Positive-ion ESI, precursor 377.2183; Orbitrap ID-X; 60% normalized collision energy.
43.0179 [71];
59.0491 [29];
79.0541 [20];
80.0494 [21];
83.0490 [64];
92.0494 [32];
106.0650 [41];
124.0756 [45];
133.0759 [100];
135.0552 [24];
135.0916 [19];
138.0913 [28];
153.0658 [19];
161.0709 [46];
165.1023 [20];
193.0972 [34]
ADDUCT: [M+H]+
FORMULA: C19H28N4O4
FRAGMENTS: 161.0709 C9H9N2O+, 133.0759 C8H9N2+, 124.0756 C7H10NO+, 83.0490 C5H7O+, 43.0179 C2H3O+
SMILES: COCCn1nc2c(c1C(=O)NCCc1nc(C)oc1C)CC(C)OC2C
